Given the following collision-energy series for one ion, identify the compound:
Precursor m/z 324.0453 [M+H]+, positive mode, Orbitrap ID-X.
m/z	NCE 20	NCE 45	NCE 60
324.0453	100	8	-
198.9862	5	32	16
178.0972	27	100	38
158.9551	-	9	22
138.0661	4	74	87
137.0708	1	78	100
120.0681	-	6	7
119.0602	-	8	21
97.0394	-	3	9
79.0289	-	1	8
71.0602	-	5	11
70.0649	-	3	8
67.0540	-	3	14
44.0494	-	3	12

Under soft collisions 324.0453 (C12H15BrN5O+) leads; under hard collisions 137.0708 (C7H9N2O+) leads.
fragments: 198.9862 C7H8BrN2+; 178.0972 C9H12N3O+; 158.9551 C4H4BrN2+; 138.0661 C6H8N3O+; 137.0708 C7H9N2O+; 119.0602 C7H7N2+; 44.0494 C2H6N+
formula: C12H14BrN5O
smiles: COc1cc(N2CC(Cn3cc(Br)cn3)C2)ncn1
